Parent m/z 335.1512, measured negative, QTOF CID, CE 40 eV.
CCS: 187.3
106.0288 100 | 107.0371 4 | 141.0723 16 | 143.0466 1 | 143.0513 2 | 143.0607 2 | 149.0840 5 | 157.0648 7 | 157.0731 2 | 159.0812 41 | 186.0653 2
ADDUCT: [M-H]-
FORMULA: C19H20N4O2
FRAGMENTS: 159.0812 C11H11O-; 157.0648 C11H9O-; 149.0840 C7H9N4-; 141.0723 C11H9-; 106.0288 C6H4NO-
RDBE: 12
SMILES: CC(C)n1cc(C#N)c(NC(=O)C2CC23CCOc2ccccc23)n1
